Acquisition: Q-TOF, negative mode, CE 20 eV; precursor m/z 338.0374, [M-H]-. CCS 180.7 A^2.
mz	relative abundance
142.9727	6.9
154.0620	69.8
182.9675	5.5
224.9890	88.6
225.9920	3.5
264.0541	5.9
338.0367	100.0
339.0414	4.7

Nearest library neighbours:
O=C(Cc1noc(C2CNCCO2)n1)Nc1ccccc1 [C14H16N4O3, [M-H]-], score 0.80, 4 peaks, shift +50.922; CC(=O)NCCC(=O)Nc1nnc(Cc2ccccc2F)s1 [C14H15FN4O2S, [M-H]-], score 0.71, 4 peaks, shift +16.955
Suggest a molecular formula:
C14H14ClN3O3S
What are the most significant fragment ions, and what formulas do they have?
182.9675 C8H4ClOS-, 154.0620 C6H8N3O2-, 142.9727 C6H4ClS-
DBE:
9
Structure, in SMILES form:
O=C(CSc1ccccc1Cl)Nc1nnc(C2CCCO2)o1
